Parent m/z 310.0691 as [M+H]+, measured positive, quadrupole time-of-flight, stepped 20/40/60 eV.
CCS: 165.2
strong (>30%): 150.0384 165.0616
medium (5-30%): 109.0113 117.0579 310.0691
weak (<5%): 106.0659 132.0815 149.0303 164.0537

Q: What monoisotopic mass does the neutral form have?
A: 309.0606
Q: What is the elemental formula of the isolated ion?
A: C13H16N3O2S2+
Q: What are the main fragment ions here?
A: 165.0616 C9H11NS+, 150.0384 C8H8NS+, 117.0579 C8H7N+
Q: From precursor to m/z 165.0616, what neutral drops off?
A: C4H5N2O2S
Q: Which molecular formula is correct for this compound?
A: C13H15N3O2S2
Q: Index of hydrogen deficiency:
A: 8
Q: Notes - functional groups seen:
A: aniline nitrogen, sulfonamide, thioether, benzene ring, imidazole
Q: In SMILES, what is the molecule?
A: Cc1ncc(S(=O)(=O)N2c3ccccc3SCC2C)[nH]1
